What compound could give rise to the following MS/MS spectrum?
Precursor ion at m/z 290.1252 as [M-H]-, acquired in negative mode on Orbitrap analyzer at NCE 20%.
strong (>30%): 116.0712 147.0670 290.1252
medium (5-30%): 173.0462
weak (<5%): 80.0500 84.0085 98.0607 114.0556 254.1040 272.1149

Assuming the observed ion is [M-H]-, M is 290.1252 + 1.0073 = 291.1325 Da.
Even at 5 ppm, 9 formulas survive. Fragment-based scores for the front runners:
C13H25NO2S2 -0.7 ppm, 33%
C11H19F2N5S -1.5 ppm, 67%
C13H17N5O3 -2.3 ppm, 99%
The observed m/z 116.0712 matches C5H10NO2-, which is contained in C13H17N5O3 and absent from C11H19F2N5S.
Of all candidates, C13H17N5O3 explains the product ions best (-2.3 ppm, RDBE 8).
Main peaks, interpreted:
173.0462 C8H5N4O-, loss of C5H11NO2
147.0670 C7H7N4-, loss of C6H9NO3
116.0712 C5H10NO2-, loss of C8H6N4O
The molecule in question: (2S,4S)-4-hydroxy-2-(hydroxymethyl)-N-{2-methyl-[1,2,4]triazolo[1,5-a]pyridin-6-yl}pyrrolidine-1-carboxamide (C13H17N5O3), SMILES c12ccc(NC(=O)N3CC(O)CC3CO)cn1nc(C)n2.
